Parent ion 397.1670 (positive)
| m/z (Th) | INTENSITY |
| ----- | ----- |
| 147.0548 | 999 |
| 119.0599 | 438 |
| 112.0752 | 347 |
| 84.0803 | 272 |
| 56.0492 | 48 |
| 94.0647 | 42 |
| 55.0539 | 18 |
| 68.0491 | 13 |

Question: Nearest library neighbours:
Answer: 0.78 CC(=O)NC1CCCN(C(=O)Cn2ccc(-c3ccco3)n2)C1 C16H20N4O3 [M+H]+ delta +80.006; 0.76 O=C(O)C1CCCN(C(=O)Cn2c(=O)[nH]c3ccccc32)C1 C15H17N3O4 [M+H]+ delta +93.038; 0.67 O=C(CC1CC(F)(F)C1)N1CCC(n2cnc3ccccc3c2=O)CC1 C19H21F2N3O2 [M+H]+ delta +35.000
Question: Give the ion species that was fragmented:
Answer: [M+H]+
Question: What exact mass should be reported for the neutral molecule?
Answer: 396.1598
Question: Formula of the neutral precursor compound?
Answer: C21H21FN4O3
Question: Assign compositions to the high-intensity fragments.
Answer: 147.0548 C8H7N2O+; 119.0599 C7H7N2+; 112.0752 C6H10NO+
Question: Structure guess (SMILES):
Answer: O=C(Nc1cccc(F)c1)C1CCN(C(=O)Cn2c(=O)[nH]c3ccccc32)CC1
Question: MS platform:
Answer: Orbitrap ID-X
Question: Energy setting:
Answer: NCE 60
